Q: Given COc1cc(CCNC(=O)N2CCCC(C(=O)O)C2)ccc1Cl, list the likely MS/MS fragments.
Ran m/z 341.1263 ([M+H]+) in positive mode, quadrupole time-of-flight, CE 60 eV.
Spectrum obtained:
84.081 (999, C5H10N+), 134.073 (163), 112.076 (111, C6H10NO+), 103.055 (86, C8H7+), 154.018 (85, C8H7ClO+), 119.049 (71, C8H7O+), 91.055 (57, C7H7+), 169.042 (51, C9H10ClO+), 77.039 (34, C6H5+), 130.088 (25, C6H12NO2+), 133.065 (22, C9H9O+)
CCS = 167.1
